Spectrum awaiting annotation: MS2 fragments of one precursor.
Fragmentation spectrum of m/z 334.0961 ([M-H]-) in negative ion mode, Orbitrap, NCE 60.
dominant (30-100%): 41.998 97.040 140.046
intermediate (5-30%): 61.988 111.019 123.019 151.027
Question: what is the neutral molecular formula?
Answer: C16H18ClN3O3
Question: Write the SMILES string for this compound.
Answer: CCCC(C(=O)NCc1cc(=O)[nH]c(=O)[nH]1)c1ccc(Cl)cc1
